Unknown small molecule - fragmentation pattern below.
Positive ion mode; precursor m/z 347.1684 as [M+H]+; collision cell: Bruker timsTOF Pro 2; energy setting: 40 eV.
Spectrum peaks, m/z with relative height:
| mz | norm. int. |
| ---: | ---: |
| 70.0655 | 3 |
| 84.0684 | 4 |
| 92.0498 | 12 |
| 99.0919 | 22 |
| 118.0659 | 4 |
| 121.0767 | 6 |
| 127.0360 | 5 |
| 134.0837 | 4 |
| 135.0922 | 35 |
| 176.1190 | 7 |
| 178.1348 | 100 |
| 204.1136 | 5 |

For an [M+H]+ ion, the uncharged species has mass 347.1684 - 1.0073 = 346.1611 Da.
Taking C18H20F2N4O from the 58 candidates at 10 ppm (+1.8 ppm error, RDBE 10).
Main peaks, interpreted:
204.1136 C11H14N3O+, loss of C7H7F2N
135.0922 C8H11N2+, loss of C10H10F2N2O
127.0360 C7H5F2+, loss of C11H16N4O
99.0919 C5H11N2+, loss of C13H10F2N2O
92.0498 C6H6N+, loss of C12H15F2N3O
Substructure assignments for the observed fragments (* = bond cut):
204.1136 *C(=O)N1CCN(Cc2ccccn2)CC1
127.0360 *Cc1cc(F)ccc1F
99.0919 *CN1CCN(*)CC1
92.0498 *Cc1ccccn1
The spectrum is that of N-[(2,5-difluorophenyl)methyl]-4-[(pyridin-2-yl)methyl]piperazine-1-carboxamide, C18H20F2N4O, SMILES C(=O)(NCc1cc(F)ccc1F)N1CCN(Cc2ccccn2)CC1.
